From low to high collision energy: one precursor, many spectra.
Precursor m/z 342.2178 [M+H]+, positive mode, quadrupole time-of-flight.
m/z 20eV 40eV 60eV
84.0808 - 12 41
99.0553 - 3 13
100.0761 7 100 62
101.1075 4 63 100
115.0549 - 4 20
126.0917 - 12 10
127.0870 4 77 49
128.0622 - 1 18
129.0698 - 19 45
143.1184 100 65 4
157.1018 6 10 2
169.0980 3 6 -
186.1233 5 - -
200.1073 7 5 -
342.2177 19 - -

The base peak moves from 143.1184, C7H15N2O+, at the lowest energy to 101.1075, C5H13N2+, at the highest.
formula	C20H27N3O2
smiles	CC(=O)N1CCCN(C(=O)NCC2CC23CCc2ccccc23)CC1
name	4-acetyl-N-({2',3'-dihydrospiro[cyclopropane-1,1'-inden]-3-yl}methyl)-1,4-diazepane-1-carboxamide
